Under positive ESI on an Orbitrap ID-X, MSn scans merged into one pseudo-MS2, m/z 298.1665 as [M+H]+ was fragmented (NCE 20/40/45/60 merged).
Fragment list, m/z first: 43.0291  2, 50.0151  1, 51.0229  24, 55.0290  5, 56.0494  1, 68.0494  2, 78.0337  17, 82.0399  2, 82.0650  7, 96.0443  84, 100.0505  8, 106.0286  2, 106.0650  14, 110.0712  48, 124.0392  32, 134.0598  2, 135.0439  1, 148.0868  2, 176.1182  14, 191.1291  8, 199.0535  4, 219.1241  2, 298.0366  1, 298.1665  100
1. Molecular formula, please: C16H19N5O
2. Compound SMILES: C1Cc2nnc(C3CCN(C(=O)c4ccccn4)CC3)n2C1
